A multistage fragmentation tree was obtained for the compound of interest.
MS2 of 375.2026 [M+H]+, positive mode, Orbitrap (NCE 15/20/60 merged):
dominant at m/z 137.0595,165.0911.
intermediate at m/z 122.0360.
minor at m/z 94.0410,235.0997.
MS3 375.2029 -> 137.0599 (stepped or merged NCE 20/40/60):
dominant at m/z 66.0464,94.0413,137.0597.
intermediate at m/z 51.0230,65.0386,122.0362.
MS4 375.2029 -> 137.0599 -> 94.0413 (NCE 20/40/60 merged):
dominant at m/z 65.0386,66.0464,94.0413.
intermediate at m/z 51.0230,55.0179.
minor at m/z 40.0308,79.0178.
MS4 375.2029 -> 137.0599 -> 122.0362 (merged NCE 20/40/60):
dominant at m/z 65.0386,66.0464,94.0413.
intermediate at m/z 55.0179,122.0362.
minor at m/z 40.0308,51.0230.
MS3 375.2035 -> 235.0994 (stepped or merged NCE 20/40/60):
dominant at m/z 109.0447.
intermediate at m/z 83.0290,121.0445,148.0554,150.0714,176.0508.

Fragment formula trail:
C19H27N4O4+ -(C11H18N4O2)-> C8H9O2+ -(C2H3O)-> C6H6O+
C19H27N4O4+ -(C11H18N4O2)-> C8H9O2+ -(CH3)-> C7H6O2+
{"formula": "C19H26N4O4", "smiles": "CCOc1ccc(CNC(=O)N2CCCC(c3nc(C)no3)C2)cc1OC"}
